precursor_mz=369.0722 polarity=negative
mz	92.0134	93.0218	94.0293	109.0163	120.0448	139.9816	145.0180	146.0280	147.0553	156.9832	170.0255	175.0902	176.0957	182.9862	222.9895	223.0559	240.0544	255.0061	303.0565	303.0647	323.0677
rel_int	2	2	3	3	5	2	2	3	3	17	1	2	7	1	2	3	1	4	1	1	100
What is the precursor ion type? [M+HCOO]-. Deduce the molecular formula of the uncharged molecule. C12H15F3N2O3S. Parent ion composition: C13H16F3N2O5S-. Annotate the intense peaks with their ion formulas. 323.0677 C12H14F3N2O3S-, 255.0061 C7H6F3N2O3S-, 94.0293 C5H4NO-. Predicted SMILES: O=S(=O)(NC1CCCC1)c1ccc(OCC(F)(F)F)nc1. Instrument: Bruker timsTOF Pro 2. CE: 40 eV.
